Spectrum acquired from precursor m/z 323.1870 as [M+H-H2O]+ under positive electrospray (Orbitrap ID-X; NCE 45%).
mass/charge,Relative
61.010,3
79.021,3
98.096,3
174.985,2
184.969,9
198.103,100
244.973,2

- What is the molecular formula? C19H24N4O2
- Which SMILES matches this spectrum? CC(=O)NC1(C(=O)Nc2cc(C)n(-c3ccccc3)n2)CCCCC1
